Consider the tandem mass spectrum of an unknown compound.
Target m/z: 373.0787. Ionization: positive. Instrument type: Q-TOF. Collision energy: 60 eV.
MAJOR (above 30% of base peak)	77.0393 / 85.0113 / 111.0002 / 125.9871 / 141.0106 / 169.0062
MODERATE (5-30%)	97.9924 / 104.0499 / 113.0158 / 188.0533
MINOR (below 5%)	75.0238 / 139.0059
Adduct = [M+H]+
Neutral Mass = 372.0699
Precursor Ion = C19H18ClN2O2S+
Fragments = 141.0106 C7H6ClO+; 125.9871 C6H3ClO+; 111.0002 C6H4Cl+
Diagnostic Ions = 77.0393 = phenyl
Formula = C19H17ClN2O2S
Rdbe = 12
Groups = amide, methoxy, benzene ring, thiazole, aryl chloride
Smiles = COc1cc(Cl)cc(C(=O)NCCc2csc(-c3ccccc3)n2)c1
